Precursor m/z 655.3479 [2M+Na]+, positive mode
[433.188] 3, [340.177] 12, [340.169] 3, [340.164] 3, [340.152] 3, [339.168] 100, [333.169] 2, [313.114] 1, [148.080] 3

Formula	C18H24N2O3
Instrument	Bruker timsTOF Pro 2
Collision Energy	40 eV
Ccs	253.2
